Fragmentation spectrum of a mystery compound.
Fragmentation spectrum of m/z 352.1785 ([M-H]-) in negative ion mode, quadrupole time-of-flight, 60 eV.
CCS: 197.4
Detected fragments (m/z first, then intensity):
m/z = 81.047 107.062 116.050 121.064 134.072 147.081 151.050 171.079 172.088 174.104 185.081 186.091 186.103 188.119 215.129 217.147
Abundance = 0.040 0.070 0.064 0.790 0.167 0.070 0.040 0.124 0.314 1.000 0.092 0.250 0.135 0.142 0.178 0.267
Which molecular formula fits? C19H23N5O2
What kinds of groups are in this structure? amide, pyrrolidine
Inferred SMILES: O=C(c1coc(C2CC2)n1)N1CC(c2nc(C3CC3)n[nH]2)C(C2CC2)C1
